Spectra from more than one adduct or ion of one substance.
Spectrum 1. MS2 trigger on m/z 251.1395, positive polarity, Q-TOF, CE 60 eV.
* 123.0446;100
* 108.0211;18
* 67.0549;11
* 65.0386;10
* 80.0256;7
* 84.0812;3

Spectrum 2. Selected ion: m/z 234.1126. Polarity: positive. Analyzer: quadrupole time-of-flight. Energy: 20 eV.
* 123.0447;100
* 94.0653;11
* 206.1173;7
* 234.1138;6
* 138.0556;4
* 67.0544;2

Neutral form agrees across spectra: 250.1322 from 251.1395 as [M+H]+; 250.1319 from 234.1126 as [M+H-NH3]+.
Suggest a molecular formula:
C13H18N2O3
Fragmentation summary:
from the [M+H-NH3]+ precursor, 206.1173 C12H16NO2+; 138.0556 C7H8NO2+; 123.0447 C7H7O2+; 94.0653 C6H8N+
Can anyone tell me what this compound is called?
1-(5-ethylfuran-2-carbonyl)piperidine-3-carboxamide
Molecular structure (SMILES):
CCc1ccc(C(=O)N2CCCC(C(N)=O)C2)o1
